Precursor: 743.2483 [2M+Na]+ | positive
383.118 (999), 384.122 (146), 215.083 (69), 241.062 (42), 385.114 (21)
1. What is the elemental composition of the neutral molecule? C14H24N4O3S2
2. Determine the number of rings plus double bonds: 5
3. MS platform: Bruker timsTOF Pro 2
4. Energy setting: 20/40/60 eV combined
5. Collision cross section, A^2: 255.2
